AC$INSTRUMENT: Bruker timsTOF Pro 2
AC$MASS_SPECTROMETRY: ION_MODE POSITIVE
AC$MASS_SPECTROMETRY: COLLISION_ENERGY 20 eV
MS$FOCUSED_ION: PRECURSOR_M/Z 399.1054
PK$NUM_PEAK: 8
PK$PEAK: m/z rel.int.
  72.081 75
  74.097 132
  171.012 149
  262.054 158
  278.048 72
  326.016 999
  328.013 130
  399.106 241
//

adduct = [M+H]+
formula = C17H22N2O5S2
groups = methoxy, aniline nitrogen, sulfonamide, benzene ring
smiles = CCN(CC)S(=O)(=O)c1ccc(NS(=O)(=O)c2ccc(OC)cc2)cc1
